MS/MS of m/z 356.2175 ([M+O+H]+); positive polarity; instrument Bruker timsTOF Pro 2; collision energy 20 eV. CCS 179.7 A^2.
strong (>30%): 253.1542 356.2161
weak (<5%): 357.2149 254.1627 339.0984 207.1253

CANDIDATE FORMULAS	C17H29N3O4 (-1.5 ppm), C20H31ClFN (+7.1 ppm), C15H34FN3S2 (-7.4 ppm); 23 CHNOPSFCl formulas within 10 ppm
FORMULA	C17H29N3O4
FRAGMENTS	253.1542 C13H21N2O3+
SMILES	O=C1C(NC(=O)C2(O)CCCC2)CCCN1CCN1CCOCC1
NAME	1-hydroxy-N-{1-[2-(morpholin-4-yl)ethyl]-2-oxopiperidin-3-yl}cyclopentane-1-carboxamide
